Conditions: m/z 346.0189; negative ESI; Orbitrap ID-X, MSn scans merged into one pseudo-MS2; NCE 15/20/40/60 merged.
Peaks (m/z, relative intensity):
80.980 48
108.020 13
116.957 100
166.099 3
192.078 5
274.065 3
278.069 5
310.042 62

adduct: [M+Cl]-
formula: C13H14ClN3O2S
smiles: O=C(Nc1cnn(CC2CCCO2)c1)c1ccc(Cl)s1
